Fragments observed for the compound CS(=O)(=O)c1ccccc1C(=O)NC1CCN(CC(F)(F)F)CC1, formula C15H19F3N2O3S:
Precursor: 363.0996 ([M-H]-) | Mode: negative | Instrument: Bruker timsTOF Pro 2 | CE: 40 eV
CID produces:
moderate [5 to 30%] | 63.963; 91.055
major [over 30%] | 78.986; 155.017
CCS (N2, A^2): 188.7
